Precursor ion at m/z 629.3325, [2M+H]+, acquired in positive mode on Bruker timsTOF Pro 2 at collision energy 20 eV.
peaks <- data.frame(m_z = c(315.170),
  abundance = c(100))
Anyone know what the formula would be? C18H22N2O3
Major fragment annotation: 315.170 C18H23N2O3+
